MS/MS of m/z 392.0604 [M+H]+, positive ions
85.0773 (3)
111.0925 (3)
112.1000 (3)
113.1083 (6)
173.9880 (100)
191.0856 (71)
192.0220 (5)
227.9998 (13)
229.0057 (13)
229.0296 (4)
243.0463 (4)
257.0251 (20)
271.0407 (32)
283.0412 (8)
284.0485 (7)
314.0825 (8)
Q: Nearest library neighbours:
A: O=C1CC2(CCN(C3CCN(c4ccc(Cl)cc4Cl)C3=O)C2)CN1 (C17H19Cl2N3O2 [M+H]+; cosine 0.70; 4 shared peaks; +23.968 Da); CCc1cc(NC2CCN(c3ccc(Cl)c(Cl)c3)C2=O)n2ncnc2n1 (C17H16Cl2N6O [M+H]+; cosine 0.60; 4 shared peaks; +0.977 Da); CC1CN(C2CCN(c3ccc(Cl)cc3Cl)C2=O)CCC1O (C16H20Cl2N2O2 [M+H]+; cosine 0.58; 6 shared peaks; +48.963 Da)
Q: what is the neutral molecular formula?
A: C15H19Cl2N3O3S
Q: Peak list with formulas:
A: 314.0825 C14H18Cl2N3O+; 283.0412 C13H13Cl2N2O+; 271.0407 C12H13Cl2N2O+; 257.0251 C11H11Cl2N2O+; 229.0296 C10H11Cl2N2+; 113.1083 C6H13N2+; 111.0925 C6H11N2+; 85.0773 C4H9N2+
Q: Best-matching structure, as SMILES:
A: CS(=O)(=O)N1CCN(C2CCN(c3ccc(Cl)cc3Cl)C2=O)CC1
Q: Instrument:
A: Bruker timsTOF Pro 2
Q: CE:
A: 40 eV
Q: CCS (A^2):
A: 189.7
